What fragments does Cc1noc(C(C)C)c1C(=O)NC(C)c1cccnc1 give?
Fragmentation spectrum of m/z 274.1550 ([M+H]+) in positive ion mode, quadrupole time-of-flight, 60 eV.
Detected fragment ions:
mass | I (%)
77.0392 | 17
78.0345 | 20
79.0423 | 32
80.0502 | 33
82.0297 | 8
106.0657 | 100
121.0767 | 9
149.0718 | 7
Collision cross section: 174.0
